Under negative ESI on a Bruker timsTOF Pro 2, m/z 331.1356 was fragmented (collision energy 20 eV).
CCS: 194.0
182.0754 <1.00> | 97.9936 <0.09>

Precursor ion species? [M-H]-. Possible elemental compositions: C12H21FN6O2S (-0.6 ppm), C16H26Cl2N2O (+2.0 ppm), C15H20N6OS (+2.8 ppm), C14H19F3N4O2 (-9.4 ppm); 54 CHNOPSFCl formulas within 10 ppm. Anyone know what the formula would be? C15H20N6OS. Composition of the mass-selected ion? C15H19N6OS-. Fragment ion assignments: 182.0754 C8H12N3S-; 97.9936 C3H2N2S-. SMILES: CCc1ncc(NC(=O)N2CCC(Nc3nccs3)CC2)cn1.
